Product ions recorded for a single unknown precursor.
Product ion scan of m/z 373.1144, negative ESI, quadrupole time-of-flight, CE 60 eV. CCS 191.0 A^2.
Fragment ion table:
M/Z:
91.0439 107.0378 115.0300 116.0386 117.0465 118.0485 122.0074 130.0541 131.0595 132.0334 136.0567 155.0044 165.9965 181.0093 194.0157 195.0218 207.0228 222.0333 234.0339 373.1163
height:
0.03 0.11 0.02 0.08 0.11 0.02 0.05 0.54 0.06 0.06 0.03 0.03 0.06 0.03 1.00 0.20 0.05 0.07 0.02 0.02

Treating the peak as [M-H]- leaves a neutral of 373.1144 + 1.0073 = 374.1217 Da.
Entry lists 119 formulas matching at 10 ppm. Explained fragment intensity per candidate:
C18H19FN4O2S +1.1 ppm, 100%
C15H20F2N4O3S -2.0 ppm, 99%
C17H21ClF2N2O3 +2.1 ppm, 99%
C18H19FN4O2S accounts for the largest share of fragment intensity and is selected (+1.1 ppm, RDBE 11).
Main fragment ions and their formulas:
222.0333 C9H8N3O2S-, loss of C9H10FN
207.0228 C9H7N2O2S-, loss of C9H11FN2
194.0157 C8H6N2O2S-, loss of C10H12FN2
165.9965 C7H4NO2S-, loss of C11H14FN3
130.0541 C8H6N2-, loss of C10H12FN2O2S
122.0074 C6H4NS-, loss of C12H14FN3O2
Explained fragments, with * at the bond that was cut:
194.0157 *CC1=Nc2ccccc2S(=O)(=O)N1
This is 3-{[4-(4-fluorophenyl)piperazin-1-yl]methyl}-2H-1lambda6,2,4-benzothiadiazine-1,1-dione (C18H19FN4O2S): O=S1(=O)NC(CN2CCN(c3ccc(F)cc3)CC2)=Nc2ccccc21
